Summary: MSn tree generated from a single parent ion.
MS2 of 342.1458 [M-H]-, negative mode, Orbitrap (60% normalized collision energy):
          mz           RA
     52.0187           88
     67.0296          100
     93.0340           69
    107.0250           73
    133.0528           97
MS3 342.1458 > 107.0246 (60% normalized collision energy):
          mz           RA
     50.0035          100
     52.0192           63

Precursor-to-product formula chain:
C18H20N3O4- -(C13H17NO3)-> C5H3N2O-
- Proposed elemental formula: C18H21N3O4
- Molecular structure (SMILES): C1CCC(c2ccc(OCC)cc2)N1C(=O)Cn1ccc(C(=O)O)n1
